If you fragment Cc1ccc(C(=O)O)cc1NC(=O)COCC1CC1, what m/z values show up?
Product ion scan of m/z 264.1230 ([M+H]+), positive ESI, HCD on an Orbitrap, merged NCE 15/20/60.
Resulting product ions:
+++ (>30%): 192.066 [C10H10NO3+]; 55.054 [C4H7+]; 210.076 [C10H12NO4+] | ++ (5-30%): 146.060 [C9H8NO+]; 91.054 [C7H7+]; 118.065 [C8H8N+]; 225.054; 93.057 [C6H7N+]; 79.054 [C6H7+] | + (<5%): 108.081 [C7H10N+]; 120.081 [C8H10N+]; 164.071 [C9H10NO2+]; 106.065 [C7H8N+]; 117.057 [C8H7N+]
